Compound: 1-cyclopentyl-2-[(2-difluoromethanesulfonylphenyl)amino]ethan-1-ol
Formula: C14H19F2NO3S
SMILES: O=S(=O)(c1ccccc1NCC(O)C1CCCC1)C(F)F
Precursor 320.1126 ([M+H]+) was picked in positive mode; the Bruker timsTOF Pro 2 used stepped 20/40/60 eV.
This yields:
big peaks: m/z 220.024, 302.102
mid-size peaks: m/z 80.050, 92.051, 95.086, 104.050, 118.066, 119.073, 124.022, 152.017, 187.136, 234.040
